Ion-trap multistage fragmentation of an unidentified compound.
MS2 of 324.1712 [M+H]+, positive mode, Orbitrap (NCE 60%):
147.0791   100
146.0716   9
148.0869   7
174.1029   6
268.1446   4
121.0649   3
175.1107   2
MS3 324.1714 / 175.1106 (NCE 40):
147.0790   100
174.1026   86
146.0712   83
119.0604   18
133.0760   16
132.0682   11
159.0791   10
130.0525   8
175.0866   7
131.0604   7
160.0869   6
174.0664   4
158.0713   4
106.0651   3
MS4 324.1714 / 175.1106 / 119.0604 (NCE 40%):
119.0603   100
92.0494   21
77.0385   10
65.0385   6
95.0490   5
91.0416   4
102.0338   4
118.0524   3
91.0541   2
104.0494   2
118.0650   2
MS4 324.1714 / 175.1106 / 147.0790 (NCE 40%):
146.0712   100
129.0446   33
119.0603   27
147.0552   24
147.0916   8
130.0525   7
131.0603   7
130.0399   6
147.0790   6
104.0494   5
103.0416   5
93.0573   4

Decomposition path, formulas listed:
C19H22N3O2+, minus C9H9O2 gives C10H13N3+, minus C2H4 gives C8H9N3+
MolecularFormula: C19H21N3O2. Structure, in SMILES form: CCC(=O)N=c1n(C)c2ccccc2n1CCOc1ccccc1. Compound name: N-[1-methyl-3-(2-phenoxyethyl)-1,3-dihydro-2H-benzimidazol-2-ylidene]propanamide.
